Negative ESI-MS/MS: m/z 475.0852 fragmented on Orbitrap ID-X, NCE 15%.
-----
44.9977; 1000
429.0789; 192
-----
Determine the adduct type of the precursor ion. [M+HCOO]-. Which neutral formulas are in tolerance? C15H22ClF2N2O6P (-0.5 ppm), C20H19ClN4O3S (+0.8 ppm), C12H22F4N2O6S2 (+3.4 ppm); 167 CHNOPSFCl formulas within 5 ppm. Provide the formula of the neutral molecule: C20H19ClN4O3S. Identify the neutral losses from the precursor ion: CH2O2 (formic acid from the adduct) to 429.0789. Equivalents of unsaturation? 13. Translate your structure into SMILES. COC(=O)CC1N=C(c2ccc(Cl)cc2)c2c(sc(CO)c2C)-n2c(C)nnc21.
